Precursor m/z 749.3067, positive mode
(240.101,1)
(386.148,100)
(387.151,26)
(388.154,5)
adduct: [2M+Na]+
formula: C21H21N3O3
fragments: 386.148 C21H21N3NaO3+
smiles: CC1(C)Cc2cccc(NC(=O)CCn3cnc4ccccc4c3=O)c2O1
instrument: Bruker timsTOF Pro 2
collision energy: stepped 20/40/60 eV
ccs: 263.8
